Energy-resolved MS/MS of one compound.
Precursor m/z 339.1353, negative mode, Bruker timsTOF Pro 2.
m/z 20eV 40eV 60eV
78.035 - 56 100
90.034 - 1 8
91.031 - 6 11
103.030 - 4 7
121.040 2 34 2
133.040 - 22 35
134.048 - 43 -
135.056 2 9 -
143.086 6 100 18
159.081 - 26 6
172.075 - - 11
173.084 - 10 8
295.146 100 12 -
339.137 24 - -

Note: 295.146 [C18H19N2O2-] is the top peak at low CE, replaced by 78.035 [C5H4N-] once the energy is high.
ADDUCT	[M-H]-
FRAGMENTS	295.146 C18H19N2O2-; 172.075 C11H10NO-; 159.081 C11H11O-; 143.086 C11H11-; 134.048 C7H6N2O-; 133.040 C7H5N2O-; 121.040 C6H5N2O-; 91.031 C5H3N2-
FORMULA	C19H20N2O4
SMILES	COc1ccc2c(c1)CCCC2CNC(=O)c1cccc(C(=O)O)n1
NAME	6-{[(6-methoxy-1,2,3,4-tetrahydronaphthalen-1-yl)methyl]carbamoyl}pyridine-2-carboxylic acid
